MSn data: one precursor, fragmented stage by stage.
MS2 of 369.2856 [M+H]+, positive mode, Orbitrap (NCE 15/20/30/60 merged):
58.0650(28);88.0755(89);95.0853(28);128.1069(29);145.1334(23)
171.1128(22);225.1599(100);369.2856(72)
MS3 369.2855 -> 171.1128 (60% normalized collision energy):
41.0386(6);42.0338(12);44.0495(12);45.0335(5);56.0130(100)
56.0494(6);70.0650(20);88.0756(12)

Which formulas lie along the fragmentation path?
C19H37N4O3+ -(C11H22N2O)-> C8H15N2O2+
formula: C19H36N4O3
smiles: CC(CNC(=O)NCC1(N2CCOCC2)CCCCC1)N1CCOCC1
